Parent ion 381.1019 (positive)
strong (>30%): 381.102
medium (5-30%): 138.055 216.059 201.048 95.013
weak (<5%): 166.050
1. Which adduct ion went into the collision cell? [M+H]+
2. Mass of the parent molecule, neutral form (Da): 380.0943
3. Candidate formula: C19H16N4O3S
4. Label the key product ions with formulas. 216.059 C11H10N3S+, 138.055 C7H8NO2+, 95.013 C5H3O2+
5. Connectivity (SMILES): Cc1nc(-c2ccc(-c3noc(C(C)NC(=O)c4ccco4)n3)cc2)cs1
6. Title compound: N-(1-{3-[4-(2-METHYL-1,3-THIAZOL-4-YL)PHENYL]-1,2,4-OXADIAZOL-5-YL}ETHYL)FURAN-2-CARBOXAMIDE
7. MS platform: Orbitrap ID-X
8. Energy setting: NCE 20%
